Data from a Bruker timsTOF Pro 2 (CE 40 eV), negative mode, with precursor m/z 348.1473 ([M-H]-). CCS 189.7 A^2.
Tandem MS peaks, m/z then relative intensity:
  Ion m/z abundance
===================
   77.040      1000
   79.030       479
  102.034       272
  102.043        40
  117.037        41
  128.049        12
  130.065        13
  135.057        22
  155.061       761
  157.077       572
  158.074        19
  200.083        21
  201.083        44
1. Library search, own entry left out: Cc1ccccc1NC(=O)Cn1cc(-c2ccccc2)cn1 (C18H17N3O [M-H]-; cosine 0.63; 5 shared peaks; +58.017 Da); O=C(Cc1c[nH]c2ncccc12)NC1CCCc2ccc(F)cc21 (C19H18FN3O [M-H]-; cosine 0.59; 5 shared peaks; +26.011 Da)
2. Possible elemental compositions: C15H28Cl2F3N (-1.5 ppm), C19H19N5O2 (+2.0 ppm), C11H23N7O4S (+3.9 ppm), C11H26F2N3O5P (-9.3 ppm), C13H23F4NO5 (+9.6 ppm); 55 CHNOPSFCl formulas within 10 ppm
3. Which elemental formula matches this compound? C19H19N5O2
4. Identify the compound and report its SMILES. NC(=O)Nc1ccc(CNC(=O)C(c2ccccc2)n2cccn2)cc1
